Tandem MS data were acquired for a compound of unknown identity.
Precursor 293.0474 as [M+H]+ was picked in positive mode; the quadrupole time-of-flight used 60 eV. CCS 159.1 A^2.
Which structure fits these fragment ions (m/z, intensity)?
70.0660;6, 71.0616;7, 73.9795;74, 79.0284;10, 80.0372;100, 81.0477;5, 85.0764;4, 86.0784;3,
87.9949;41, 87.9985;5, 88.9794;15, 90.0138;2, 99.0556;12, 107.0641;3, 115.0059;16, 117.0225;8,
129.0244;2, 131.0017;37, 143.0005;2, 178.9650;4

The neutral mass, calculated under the [M+H]+ assumption, is 293.0474 - 1.0073 = 292.0401 Da.
62 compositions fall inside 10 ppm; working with C9H13ClN4O3S (+1.5 ppm; RDBE 5).
Key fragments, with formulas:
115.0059 C4H4ClN2+, loss of C5H10N2O3S
99.0556 C4H7N2O+, loss of C5H7ClN2O2S
85.0764 C4H9N2+, loss of C5H5ClN2O3S
80.0372 C4H4N2+, loss of C5H10ClN2O3S
79.0284 C4H3N2+, loss of C5H11ClN2O3S
71.0616 C3H7N2+, loss of C6H7ClN2O3S
70.0660 C4H8N+, loss of C5H6ClN3O3S
Putative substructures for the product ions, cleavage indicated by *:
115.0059 *c1c(Cl)cnn1C
99.0556 *C1C(=O)NCCN1*
80.0372 *c1cnn(C)c1*
79.0284 *c1cnn(C)c1*
Structure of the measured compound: 4-[(4-chloro-1-methyl-1H-pyrazol-5-yl)sulfonyl]-3-methylpiperazin-2-one, C9H13ClN4O3S, CC1C(=O)NCCN1S(=O)(=O)c1c(Cl)cnn1C.
Note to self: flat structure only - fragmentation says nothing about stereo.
